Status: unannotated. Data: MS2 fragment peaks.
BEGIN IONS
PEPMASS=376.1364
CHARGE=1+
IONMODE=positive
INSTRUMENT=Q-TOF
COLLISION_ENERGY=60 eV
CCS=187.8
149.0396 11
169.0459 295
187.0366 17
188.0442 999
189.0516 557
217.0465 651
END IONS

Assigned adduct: [M+H]+. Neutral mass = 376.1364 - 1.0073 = 375.1291 Da.
Formula: C20H19F2NO4, +2.4 ppm, RDBE 11 (one of 99 candidates at 10 ppm).
Here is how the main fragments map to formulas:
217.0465 C13H7F2O+, loss of C7H13NO3
189.0516 C12H7F2+, loss of C8H13NO4
188.0442 C12H6F2+, loss of C8H14NO4
Each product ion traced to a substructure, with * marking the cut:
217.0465 *C(=O)c1ccc(-c2ccc(F)cc2)cc1F
189.0516 *c1ccc(-c2ccc(F)cc2)cc1F
188.0442 *c1ccc(-c2ccc(F)cc2)cc1F
We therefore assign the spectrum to O=C(O)CN(C(=O)c1ccc(-c2ccc(F)cc2)cc1F)C1CCOCC1, a compound of formula C20H19F2NO4.
